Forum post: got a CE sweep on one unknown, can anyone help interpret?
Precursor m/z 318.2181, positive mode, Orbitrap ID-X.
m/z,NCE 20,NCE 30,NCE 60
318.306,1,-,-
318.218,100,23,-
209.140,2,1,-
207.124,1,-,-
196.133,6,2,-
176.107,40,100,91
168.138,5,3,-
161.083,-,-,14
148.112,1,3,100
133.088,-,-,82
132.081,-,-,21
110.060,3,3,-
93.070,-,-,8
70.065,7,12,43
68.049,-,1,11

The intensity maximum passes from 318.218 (C18H28N3O2+) at low energy to 148.112 (C10H14N+) at high energy.
- State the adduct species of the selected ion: [M+H]+
- Can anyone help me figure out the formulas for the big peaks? 176.107 C11H14NO+; 161.083 C10H11NO+; 148.112 C10H14N+; 133.088 C9H11N+; 132.081 C9H10N+; 70.065 C4H8N+; 68.049 C4H6N+
- Deduce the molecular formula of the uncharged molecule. C18H27N3O2
- Can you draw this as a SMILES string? CCc1nc(C(C)C)ccc1C(=O)N1CCCN(C(C)=O)CC1
